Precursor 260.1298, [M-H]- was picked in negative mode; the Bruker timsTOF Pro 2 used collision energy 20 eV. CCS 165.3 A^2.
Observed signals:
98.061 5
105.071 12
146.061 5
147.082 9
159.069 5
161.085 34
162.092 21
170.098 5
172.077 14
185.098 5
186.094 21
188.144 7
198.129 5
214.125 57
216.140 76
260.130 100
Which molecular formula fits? C15H19NO3. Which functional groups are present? carboxylic acid, amide, benzene ring. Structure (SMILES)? CCc1ccccc1C(=O)N(CC(=O)O)CC1CC1.
